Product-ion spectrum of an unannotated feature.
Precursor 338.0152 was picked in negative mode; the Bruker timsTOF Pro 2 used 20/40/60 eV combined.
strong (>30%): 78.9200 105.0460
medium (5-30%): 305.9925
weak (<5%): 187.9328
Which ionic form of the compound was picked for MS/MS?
[M-H]-
Write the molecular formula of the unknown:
C13H14BrN3O3
Please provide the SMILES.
COC1CC(c2ncc[nH]2)N(C(=O)c2coc(Br)c2)C1
